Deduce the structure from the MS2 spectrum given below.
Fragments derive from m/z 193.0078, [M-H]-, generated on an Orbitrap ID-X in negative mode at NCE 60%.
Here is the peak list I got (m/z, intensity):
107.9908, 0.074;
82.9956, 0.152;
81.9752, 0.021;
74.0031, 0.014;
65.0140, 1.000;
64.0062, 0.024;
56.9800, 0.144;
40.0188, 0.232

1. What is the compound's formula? C8H6N2O2S
2. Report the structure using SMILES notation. O=C(O)c1cc(-c2cccs2)[nH]n1
